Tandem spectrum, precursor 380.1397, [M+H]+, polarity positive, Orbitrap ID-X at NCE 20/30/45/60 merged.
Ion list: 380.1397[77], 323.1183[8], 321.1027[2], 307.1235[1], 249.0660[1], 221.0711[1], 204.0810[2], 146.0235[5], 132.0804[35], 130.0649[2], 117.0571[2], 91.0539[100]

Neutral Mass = 379.1321
Precursor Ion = C24H18N3O2+
Fragments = 323.1183 C22H15N2O+; 132.0804 C9H10N+; 91.0539 C7H7+
Formula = C24H17N3O2
Rdbe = 18
Name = Benzomalvin B
Smiles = CN1C(=O)c2ccccc2-n2c(nc3ccccc3c2=O)C1=Cc1ccccc1
Main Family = Trichocomaceae
